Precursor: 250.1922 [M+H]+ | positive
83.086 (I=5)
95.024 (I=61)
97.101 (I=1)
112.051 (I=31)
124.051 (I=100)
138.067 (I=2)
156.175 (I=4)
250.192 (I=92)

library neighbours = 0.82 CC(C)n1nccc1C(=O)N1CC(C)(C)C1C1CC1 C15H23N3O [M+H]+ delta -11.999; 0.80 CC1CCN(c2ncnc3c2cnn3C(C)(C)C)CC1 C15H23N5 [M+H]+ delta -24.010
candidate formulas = C11H24FN3O2 (-1.3 ppm), C14H23N3O (+3.3 ppm), C12H28NO2P (-3.4 ppm), C7H20FN9 (+9.4 ppm); 5 CHNOPSFCl formulas within 10 ppm
formula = C14H23N3O
precursor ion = C14H24N3O+
fragments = 156.175 C10H22N+; 124.051 C5H6N3O+; 112.051 C4H6N3O+; 95.024 C4H3N2O+; 83.086 C6H11+
smiles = CC1CCC(C(C)C)N(C(=O)c2cc[nH]n2)CC1
name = 5-methyl-2-(propan-2-yl)-1-(1H-pyrazole-3-carbonyl)azepane
instrument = Bruker timsTOF Pro 2
collision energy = 20 eV
ccs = 156.0
